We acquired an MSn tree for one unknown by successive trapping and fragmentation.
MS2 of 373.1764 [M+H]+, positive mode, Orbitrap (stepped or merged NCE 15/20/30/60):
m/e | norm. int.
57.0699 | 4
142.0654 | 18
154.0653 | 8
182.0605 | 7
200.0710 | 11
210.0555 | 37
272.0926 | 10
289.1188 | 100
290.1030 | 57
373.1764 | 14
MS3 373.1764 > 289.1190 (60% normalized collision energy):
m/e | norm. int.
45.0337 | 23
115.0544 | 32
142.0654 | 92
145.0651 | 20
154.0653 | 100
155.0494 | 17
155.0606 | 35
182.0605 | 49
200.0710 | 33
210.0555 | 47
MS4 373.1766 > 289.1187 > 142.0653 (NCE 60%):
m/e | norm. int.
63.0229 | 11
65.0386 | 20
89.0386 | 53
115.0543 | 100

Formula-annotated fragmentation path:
C20H25N2O5+ -(C5H8O)-> C15H17N2O4+
Suggest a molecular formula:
C20H24N2O5
What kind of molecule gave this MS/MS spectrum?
Pyridinecarboxylic acids and derivatives
Please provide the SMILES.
CC(C)CC(=O)NCCn1cc(C(=O)O)c(=O)cc1C(O)c1ccccc1
